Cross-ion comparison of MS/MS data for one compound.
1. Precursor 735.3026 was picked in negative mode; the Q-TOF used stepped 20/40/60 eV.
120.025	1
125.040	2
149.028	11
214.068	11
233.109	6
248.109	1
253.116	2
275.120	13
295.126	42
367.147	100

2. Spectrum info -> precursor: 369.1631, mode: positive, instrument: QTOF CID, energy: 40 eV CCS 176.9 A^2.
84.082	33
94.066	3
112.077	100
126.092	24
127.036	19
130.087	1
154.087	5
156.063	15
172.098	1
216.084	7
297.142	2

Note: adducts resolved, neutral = 368.1549 from 735.3026 as [2M-H]-, 368.1558 from 369.1631 as [M+H]+.
What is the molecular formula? C18H22F2N2O4
Determine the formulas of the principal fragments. from the [M+H]+ precursor, 156.063 C8H8F2N+; 127.036 C7H5F2+; 126.092 C7H12NO+; 112.077 C6H10NO+; 84.082 C5H10N+
Connectivity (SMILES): CC(=O)N1CCC(C(=O)N(CCC(=O)O)Cc2cccc(F)c2F)CC1
Known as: 3-[1-(1-acetylpiperidin-4-yl)-N-[(2,3-difluorophenyl)methyl]formamido]propanoic acid
